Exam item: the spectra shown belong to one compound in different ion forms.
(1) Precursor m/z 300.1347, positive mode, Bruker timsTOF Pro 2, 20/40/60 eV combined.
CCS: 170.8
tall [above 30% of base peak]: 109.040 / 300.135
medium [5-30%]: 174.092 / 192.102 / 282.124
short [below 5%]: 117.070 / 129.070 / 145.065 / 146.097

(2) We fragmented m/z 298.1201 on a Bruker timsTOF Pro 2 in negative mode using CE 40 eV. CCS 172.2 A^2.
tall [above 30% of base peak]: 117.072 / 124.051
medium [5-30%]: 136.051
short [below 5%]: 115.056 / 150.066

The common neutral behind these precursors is 299.1274 from 300.1347 as [M+H]+; 299.1274 from 298.1201 as [M-H]-.
1. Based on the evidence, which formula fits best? C16H17N3O3
2. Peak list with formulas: from the [M+H]+ precursor, 282.124 C16H16N3O2+; 192.102 C11H14NO2+; 174.092 C11H12NO+; 145.065 C10H9O+; 109.040 C5H5N2O+
3. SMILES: Cc1cc(C(=O)N2CC(C(=O)O)C(c3ccccc3)C2)n[nH]1
4. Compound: rac-(3R,4R)-1-(5-methyl-1H-pyrazole-3-carbonyl)-4-phenylpyrrolidine-3-carboxylic acid
